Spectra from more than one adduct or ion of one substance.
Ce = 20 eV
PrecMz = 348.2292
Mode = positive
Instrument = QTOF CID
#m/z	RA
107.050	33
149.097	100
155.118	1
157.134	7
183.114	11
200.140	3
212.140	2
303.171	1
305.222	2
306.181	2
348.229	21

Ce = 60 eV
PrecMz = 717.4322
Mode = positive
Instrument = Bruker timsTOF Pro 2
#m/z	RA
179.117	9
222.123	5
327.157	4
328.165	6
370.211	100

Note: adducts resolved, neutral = 347.2219 from 348.2292 as [M+H]+; 347.2215 from 717.4322 as [2M+Na]+.
{"formula": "C19H29N3O3", "fragments": "from the [M+H]+ precursor, 183.114 C9H15N2O2+; 157.134 C8H17N2O+; 149.097 C10H13O+; 107.050 C7H7O+", "smiles": "CCNC(=O)C1CCCN(C(=O)NCc2ccccc2OC(C)C)C1"}
